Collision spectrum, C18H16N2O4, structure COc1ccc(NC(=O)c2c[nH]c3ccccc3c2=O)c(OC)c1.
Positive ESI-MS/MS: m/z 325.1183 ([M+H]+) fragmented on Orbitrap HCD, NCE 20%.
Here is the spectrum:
    190.0497 [1.00]
    307.1075 [0.36]
    325.1178 [0.32]
    154.0860 [0.26]
    172.0396 [0.04]
